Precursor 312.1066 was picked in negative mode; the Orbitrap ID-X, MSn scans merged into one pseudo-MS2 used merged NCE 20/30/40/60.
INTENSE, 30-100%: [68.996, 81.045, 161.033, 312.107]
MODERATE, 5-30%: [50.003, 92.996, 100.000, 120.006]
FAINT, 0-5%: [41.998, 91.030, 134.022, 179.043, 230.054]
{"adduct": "[M-H]-", "formula": "C13H14F3N5O", "smiles": "Cc1nc(C(=O)NCCn2ccnc2C)cc(C(F)(F)F)n1"}
